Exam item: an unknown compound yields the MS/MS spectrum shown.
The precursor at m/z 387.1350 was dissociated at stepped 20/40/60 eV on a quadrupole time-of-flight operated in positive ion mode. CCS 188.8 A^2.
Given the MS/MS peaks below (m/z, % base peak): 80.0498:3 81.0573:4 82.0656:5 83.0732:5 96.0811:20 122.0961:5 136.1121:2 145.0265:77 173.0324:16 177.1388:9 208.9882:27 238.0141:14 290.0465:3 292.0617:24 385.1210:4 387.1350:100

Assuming [M+H]+, what neutral mass results? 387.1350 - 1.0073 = 386.1277 Da.
Elemental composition C18H21F3N2O2S (+0.4 ppm, RDBE 8), picked from 138 formulas within 10 ppm.
Interpreting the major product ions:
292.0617 C12H13F3NO2S+, loss of C6H9N
238.0141 C8H7F3NO2S+, loss of C10H15N
208.9882 C7H4F3O2S+, loss of C11H18N2
145.0265 C7H4F3+, loss of C11H18N2O2S
96.0811 C6H10N+, loss of C12H12F3NO2S
Fragments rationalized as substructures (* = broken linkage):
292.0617 *C1CCN(S(=O)(=O)c2ccc(C(F)(F)F)cc2)CC1
208.9882 *S(=O)(=O)c1ccc(C(F)(F)F)cc1
145.0265 *c1ccc(C(F)(F)F)cc1
96.0811 *n1c(C)ccc1C
Structure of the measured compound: 4-(2,5-dimethyl-1H-pyrrol-1-yl)-1-[4-(trifluoromethyl)benzenesulfonyl]piperidine, C18H21F3N2O2S, Cc1ccc(C)n1C1CCN(S(=O)(=O)c2ccc(C(F)(F)F)cc2)CC1.
Other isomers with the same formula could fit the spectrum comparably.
